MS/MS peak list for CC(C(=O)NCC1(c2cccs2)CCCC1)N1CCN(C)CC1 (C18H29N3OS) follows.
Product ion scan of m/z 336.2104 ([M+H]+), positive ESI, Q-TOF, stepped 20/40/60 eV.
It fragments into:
70.066=10% C4H8N+
84.081=26% C5H10N+
98.084=6% C5H10N2+
103.055=2%
112.100=5% C6H12N2+
127.123=100% C7H15N2+
336.212=83% C18H30N3OS+
